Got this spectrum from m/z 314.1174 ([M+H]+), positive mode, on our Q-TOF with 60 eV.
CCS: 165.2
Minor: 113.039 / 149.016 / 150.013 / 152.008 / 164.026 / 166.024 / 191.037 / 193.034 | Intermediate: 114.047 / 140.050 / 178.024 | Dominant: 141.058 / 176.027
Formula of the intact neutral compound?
C16H16ClN5
SMILES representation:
Clc1ccc(CN2CCC(n3ccnn3)C2)c2ncccc12
